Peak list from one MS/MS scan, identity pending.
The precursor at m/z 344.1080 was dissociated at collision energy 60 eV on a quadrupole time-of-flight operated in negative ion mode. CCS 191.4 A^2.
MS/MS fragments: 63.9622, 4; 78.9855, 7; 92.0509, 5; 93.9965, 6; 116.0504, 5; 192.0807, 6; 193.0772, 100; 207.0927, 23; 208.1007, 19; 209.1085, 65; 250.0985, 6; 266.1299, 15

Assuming [M-H]-, subtracting the adduct gives 344.1080 + 1.0073 = 345.1153 Da for the neutral.
Searched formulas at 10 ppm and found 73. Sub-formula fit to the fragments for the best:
C17H19N3O3S +1.6 ppm, 100%
C16H21ClFNO4 +2.8 ppm, 99%
C15H24NO4PS -3.2 ppm, 98%
C16H24ClNO3S -3.7 ppm, 100%
C11H20N7O2PS +4.6 ppm, 100%
Fragment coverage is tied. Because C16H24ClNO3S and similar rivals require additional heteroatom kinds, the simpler C17H19N3O3S is chosen (+1.6 ppm; RDBE 10).
Breaking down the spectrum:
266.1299 C16H16N3O-, loss of CH2O2S
209.1085 C14H13N2-, loss of C3H5NO3S
207.0927 C14H11N2-, loss of C3H7NO3S
193.0772 C13H9N2-, loss of C4H9NO3S
78.9855 CH3O2S-, loss of C16H15N3O
Cleaved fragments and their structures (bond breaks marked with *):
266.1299 *NCC(=O)Nc1ccc(N2CCc3ccccc32)cc1
209.1085 *Nc1ccc(N2CCc3ccccc32)cc1
207.0927 *Nc1ccc(N2CCc3ccccc32)cc1
78.9855 *S(C)(=O)=O
These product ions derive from c1cc(NC(=O)CNS(C)(=O)=O)ccc1N1CCc2ccccc21, molecular formula C17H19N3O3S.
